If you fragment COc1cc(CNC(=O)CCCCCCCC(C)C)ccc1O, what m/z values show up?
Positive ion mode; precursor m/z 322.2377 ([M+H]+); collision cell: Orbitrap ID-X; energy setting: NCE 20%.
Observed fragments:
strong (>30%): 137.059 [C8H9O2+]
medium (5-30%): 198.185 [C12H24NO+]
